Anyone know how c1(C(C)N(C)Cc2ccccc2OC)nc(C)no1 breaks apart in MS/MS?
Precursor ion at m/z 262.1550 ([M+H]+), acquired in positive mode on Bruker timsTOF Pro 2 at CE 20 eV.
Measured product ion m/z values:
121.065 <100%> [C8H9O+]
178.123 <39%> [C11H16NO+]
91.054 <11%> [C7H7+]
93.070 <4%> [C7H9+]
